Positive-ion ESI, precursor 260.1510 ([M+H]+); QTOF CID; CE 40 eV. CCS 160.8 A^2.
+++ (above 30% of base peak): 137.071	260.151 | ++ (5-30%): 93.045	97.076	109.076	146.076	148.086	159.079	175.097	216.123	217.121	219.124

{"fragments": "216.123 C11H14N5+; 175.097 C9H11N4+; 148.086 C8H10N3+; 97.076 C5H9N2+; 93.045 C5H5N2+", "formula": "C13H17N5O", "rdbe": "8", "groups": "aniline nitrogen; morpholine; pyrazole; pyrimidine", "smiles": "Cc1cc(C)n(-c2cc(N3CCOCC3)ncn2)n1"}
